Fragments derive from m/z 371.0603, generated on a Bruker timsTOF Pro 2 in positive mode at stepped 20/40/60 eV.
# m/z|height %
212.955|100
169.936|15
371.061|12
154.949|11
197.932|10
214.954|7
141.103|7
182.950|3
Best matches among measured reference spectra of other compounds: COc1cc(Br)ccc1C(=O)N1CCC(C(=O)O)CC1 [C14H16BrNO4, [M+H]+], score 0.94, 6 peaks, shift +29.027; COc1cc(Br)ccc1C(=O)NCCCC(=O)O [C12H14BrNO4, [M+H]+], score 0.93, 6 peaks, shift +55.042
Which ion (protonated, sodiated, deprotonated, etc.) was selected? [M+H]+
Formula: C15H19BrN2O4
Ion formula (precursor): C15H20BrN2O4+
What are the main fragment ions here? 212.955 C8H6BrO2+; 197.932 C7H3BrO2+; 169.936 C6H3BrO+; 154.949 C6H4Br+; 141.103 C7H13N2O+
Compound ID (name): rac-2-[(3R,4S)-1-(2-bromo-6-methoxybenzoyl)-4-hydroxypyrrolidin-3-yl]-N-methylacetamide
Annotated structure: CNC(=O)CC1CN(C(=O)c2c(Br)cccc2OC)CC1O
